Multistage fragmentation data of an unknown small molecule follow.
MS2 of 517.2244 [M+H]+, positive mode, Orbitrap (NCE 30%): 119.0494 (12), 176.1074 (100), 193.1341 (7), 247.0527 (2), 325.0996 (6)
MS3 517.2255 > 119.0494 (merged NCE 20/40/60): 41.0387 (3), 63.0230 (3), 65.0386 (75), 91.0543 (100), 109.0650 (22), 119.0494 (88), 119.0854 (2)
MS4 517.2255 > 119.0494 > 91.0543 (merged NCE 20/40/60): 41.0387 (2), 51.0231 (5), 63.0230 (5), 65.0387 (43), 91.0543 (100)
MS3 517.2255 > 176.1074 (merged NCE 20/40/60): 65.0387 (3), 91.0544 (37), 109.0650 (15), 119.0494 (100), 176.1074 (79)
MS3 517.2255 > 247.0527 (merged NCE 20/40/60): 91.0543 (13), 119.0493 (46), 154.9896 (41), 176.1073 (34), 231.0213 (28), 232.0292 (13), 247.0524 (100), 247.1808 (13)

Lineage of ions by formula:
C31H34ClN2O3+ -(C23H27ClN2O2)-> C8H7O+ -(CO)-> C7H7+
C31H34ClN2O3+ -(C20H20ClNO2)-> C11H14NO+
C31H34ClN2O3+ -(C17H22N2O)-> C14H12ClO2+
1. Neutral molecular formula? C31H33ClN2O3
2. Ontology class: Homoisoflavonoids / Homoisoflavones
3. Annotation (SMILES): Cc1ccc(C(=O)N(CCCN)C(c2oc3cc(Cl)ccc3c(=O)c2Cc2ccccc2)C(C)C)cc1
